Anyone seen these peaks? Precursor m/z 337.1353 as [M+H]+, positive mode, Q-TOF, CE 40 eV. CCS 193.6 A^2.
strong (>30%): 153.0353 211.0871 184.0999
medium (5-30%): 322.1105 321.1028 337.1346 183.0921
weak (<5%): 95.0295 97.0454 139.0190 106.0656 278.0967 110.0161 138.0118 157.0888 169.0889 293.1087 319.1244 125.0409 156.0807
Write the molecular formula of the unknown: C20H17FN2O2
What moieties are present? amide, methoxy, benzene ring, pyridine, aryl fluoride
Translate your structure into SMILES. COc1ccc(F)cc1C(=O)Nc1ccc(Cc2ccncc2)cc1
